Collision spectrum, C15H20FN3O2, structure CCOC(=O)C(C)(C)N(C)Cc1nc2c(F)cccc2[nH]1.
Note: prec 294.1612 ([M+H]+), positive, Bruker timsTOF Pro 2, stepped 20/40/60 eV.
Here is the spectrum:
ABUNDANT [over 30%]: 130.1231,158.1182,294.1618 | LESS ABUNDANT [5 to 30%]: 72.0815,146.1180,149.0514,220.1250
